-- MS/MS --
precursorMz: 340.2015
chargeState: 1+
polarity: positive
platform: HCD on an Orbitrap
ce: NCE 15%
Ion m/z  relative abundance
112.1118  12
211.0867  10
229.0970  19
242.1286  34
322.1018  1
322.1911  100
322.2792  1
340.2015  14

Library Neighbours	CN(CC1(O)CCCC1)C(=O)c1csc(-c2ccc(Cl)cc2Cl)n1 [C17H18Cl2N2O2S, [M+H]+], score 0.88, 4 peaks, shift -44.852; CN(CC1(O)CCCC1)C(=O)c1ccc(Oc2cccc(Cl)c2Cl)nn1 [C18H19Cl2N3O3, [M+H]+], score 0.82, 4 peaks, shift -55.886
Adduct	[M+H]+
Neutral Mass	339.1947
Formula	C20H25N3O2
Groups	amide, alcohol, benzene ring, pyrazole
Smiles	CN(CC1(O)CCCC1)C(=O)c1nn(-c2ccccc2)c2c1CCC2
